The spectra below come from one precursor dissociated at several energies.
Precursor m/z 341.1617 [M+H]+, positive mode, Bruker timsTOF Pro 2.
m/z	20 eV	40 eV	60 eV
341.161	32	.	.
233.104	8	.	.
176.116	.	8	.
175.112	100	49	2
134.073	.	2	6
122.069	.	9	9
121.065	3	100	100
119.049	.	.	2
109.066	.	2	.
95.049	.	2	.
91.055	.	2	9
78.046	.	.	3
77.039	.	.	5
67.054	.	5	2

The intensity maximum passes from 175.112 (C12H15O+) at low energy to 121.065 (C8H9O+) at high energy.
Q: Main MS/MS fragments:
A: 175.112 C12H15O+, 121.065 C8H9O+
Q: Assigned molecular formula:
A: C18H20N4O3
Q: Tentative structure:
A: COc1ccc(C2(c3nc(Cc4noc(C)n4)no3)CCCC2)cc1
